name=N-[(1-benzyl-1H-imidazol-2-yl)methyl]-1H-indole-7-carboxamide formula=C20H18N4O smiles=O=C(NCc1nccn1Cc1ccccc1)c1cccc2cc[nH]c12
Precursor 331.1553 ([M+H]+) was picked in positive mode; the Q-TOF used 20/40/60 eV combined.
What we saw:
major (over 30%): 91.0543 [C7H7+] 331.1556 [C20H19N4O+] 144.0449 [C9H6NO+] 116.0497 [C8H6N+] 171.0923 [C11H11N2+]
moderate (5 to 30%): 234.0919 245.1288 188.1188 [C11H14N3+]
minor (up to 5%): 89.0388 [C7H5+] 80.0497 [C5H6N+] 159.0925 [C10H11N2+] 206.0967 81.0459 [C4H5N2+] 132.0815 65.0385
Ion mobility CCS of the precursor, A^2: 180.1
